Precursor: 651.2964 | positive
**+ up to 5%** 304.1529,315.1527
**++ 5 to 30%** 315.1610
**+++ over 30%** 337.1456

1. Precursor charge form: [2M+Na]+
2. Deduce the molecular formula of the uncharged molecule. C17H19FN4O
3. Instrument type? Bruker timsTOF Pro 2
4. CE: 20 eV
5. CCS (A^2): 250.1
